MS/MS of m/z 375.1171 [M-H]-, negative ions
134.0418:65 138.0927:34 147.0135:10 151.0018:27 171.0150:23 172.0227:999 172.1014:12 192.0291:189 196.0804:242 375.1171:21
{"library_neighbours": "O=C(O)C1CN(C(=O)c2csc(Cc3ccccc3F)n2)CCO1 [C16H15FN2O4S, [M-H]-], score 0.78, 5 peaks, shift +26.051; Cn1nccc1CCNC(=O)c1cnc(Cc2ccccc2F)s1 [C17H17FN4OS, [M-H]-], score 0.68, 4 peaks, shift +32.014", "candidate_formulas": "C19H21FN2O3S (-3.5 ppm), C23H21O3P (+4.1 ppm), C12H21FN8OS2 (-5.3 ppm), C12H24O13 (+7.1 ppm); 129 CHNOPSFCl formulas within 10 ppm", "formula": "C19H21FN2O3S", "rdbe": "10", "smiles": "O=C(O)CCC1CCCCN1C(=O)c1csc(Cc2ccccc2F)n1", "instrument": "Bruker timsTOF Pro 2", "collision_energy": "40 eV", "ccs": "185.4"}
